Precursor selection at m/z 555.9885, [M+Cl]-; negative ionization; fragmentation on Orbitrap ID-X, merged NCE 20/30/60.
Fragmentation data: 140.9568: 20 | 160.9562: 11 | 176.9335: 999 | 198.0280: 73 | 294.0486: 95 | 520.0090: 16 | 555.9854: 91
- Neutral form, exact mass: 521.0191
- What's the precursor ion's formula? C20H16Cl3F3N3O4S-
- Assign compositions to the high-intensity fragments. 198.0280 C8H3F3N3-, 176.9335 C6H3Cl2S-
- Propose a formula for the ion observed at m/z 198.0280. C8H3F3N3-
- To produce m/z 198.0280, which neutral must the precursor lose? C12H13Cl3O4S
- Deduce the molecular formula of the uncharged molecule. C20H16Cl2F3N3O4S
- What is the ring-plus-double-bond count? 12
- Which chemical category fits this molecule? Organoheterocyclic compounds > Azoles > Triazoles
- functional_groups: alcohol; thioether; benzene ring; aryl fluoride; aryl chloride
- Elucidated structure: OCC1OC(Sc2ccc(Cl)c(Cl)c2)C(O)C(n2cc(-c3cc(F)c(F)c(F)c3)nn2)C1O
